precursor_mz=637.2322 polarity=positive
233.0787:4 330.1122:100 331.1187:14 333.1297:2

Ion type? [2M+Na]+. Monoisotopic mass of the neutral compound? 307.1220. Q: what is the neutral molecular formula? C16H18FNO4. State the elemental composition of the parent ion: C32H36F2N2NaO8+. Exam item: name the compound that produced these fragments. 4-[1-(3-fluorophenyl)cyclobutanecarbonyl]morpholine-2-carboxylic acid. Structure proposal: O=C(O)C1CN(C(=O)C2(c3cccc(F)c3)CCC2)CCO1. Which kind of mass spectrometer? Bruker timsTOF Pro 2. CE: 20 eV. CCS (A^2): 234.4.
